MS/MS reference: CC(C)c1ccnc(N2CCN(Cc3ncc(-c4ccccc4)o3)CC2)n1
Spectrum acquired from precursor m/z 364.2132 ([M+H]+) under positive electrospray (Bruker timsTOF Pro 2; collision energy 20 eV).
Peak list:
```
103.0544 | 3
158.0607 | 56 C10H8NO+
164.1190 | 13 C9H14N3+
205.1451 | 5 C11H17N4+
219.1611 | 42 C12H19N4+
364.2136 | 100 C21H26N5O+
```
